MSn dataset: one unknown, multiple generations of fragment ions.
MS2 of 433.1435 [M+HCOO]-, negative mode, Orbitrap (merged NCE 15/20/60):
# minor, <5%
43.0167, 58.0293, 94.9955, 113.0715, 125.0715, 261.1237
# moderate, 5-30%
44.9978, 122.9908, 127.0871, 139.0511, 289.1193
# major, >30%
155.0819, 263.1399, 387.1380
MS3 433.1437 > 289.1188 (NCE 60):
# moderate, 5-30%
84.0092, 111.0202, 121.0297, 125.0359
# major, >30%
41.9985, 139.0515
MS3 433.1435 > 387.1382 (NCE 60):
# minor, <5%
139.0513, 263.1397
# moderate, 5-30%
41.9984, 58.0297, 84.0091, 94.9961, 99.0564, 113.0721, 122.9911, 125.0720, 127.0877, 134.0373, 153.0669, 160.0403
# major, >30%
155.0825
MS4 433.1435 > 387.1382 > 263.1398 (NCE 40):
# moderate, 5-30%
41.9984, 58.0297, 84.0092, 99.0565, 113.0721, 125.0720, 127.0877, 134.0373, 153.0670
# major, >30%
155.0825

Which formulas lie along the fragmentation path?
C21H25N2O6S- -(C6H8O2S)-> C15H17N2O4-
C21H25N2O6S- -(CH2O2)-> C20H23N2O4S- -(C6H4OS)-> C14H19N2O3-
FORMULA: C20H24N2O4S
SMILES: COc1ccc(C(O)CNC(=O)C2CCCN2C(=O)Cc2cccs2)cc1
